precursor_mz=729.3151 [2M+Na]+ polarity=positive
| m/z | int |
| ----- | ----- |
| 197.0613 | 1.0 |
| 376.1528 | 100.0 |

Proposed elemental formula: C21H23NO4. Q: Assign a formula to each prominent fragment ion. 376.1528 C21H23NNaO4+. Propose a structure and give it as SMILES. CCOC(=O)C1CCN(C(=O)c2ccccc2Oc2ccccc2)CC1. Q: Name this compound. ethyl 1-(2-phenoxybenzoyl)piperidine-4-carboxylate. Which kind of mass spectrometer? Bruker timsTOF Pro 2. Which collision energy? 60 eV. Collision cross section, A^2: 268.8.
